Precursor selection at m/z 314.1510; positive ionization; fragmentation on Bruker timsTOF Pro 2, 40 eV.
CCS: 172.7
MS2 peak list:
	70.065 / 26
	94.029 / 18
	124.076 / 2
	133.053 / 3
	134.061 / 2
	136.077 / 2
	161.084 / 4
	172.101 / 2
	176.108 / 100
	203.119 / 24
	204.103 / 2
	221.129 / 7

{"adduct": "[M+H]+", "neutral_mass": "313.1426", "formula": "C17H19N3O3", "rdbe": "10", "smiles": "COc1ccccc1N1CCCC(NC(=O)c2ccc[nH]2)C1=O"}
